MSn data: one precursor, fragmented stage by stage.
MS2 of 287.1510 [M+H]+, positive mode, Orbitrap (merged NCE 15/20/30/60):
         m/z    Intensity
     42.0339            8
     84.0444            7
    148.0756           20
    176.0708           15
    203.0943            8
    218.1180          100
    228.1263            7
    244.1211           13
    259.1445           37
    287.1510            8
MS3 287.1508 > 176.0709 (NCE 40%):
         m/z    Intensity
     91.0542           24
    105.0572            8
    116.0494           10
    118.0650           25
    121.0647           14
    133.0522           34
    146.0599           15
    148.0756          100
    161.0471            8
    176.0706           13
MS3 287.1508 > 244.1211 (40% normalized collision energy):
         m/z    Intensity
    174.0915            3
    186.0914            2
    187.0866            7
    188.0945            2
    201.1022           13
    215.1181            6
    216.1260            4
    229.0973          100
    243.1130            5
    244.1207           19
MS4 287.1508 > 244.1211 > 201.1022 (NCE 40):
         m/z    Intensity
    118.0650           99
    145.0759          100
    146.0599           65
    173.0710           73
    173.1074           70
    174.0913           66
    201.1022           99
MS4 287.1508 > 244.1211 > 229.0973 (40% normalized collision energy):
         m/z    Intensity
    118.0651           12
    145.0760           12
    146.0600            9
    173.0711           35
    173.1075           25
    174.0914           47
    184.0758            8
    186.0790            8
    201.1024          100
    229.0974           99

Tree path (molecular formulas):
C15H19N4O2+ -(C5H9N3)-> C10H10NO2+
C15H19N4O2+ -(CH3N2)-> C14H16N2O2+ -(C2H3O)-> C12H13N2O+
C15H19N4O2+ -(CH3N2)-> C14H16N2O2+ -(CH3)-> C13H13N2O2+
Which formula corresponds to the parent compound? C15H18N4O2. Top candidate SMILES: COc1ccc2c(c1)CCCCN2C(=O)c1cn(C)nn1. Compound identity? 7-methoxy-1-(1-methyl-1H-1,2,3-triazole-4-carbonyl)-2,3,4,5-tetrahydro-1H-1-benzazepine.
